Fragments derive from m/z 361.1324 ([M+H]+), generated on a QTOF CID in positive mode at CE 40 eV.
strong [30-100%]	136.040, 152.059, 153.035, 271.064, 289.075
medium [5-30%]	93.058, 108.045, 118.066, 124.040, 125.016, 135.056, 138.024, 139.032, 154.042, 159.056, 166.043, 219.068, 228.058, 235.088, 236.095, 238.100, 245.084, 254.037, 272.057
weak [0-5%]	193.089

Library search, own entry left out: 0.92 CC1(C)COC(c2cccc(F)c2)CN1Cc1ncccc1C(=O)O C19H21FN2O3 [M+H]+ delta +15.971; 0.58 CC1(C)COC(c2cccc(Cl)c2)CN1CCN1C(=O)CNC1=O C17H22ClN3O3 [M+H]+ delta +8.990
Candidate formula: C19H21ClN2O3
Can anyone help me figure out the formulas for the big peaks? 289.075 C15H14ClN2O2+, 271.064 C15H12ClN2O+, 154.042 C8H9ClN+, 152.059 C7H8N2O2+, 136.040 C7H6NO2+
Hallmark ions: 125.016 = chlorobenzyl
Structure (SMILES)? c1(Cl)cccc(C2CN(Cc3ncccc3C(=O)O)C(C)(C)CO2)c1
